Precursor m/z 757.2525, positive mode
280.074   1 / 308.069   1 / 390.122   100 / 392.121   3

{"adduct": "[2M+Na]+", "neutral_mass": "367.1314", "formula": "C15H21N5O4S", "instrument": "Bruker timsTOF Pro 2", "collision_energy": "stepped 20/40/60 eV", "ccs": "256.4"}
